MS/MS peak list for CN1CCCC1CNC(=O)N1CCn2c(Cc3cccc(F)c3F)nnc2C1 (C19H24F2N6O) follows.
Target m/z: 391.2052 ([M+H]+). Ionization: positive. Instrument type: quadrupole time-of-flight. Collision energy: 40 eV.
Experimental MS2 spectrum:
mass, rel. int.
70.066, 0.03
96.081, 0.04
98.097, 0.37
141.103, 1.00
208.069, 0.04
251.111, 0.36
277.089, 0.04
294.115, 0.03
391.205, 0.11
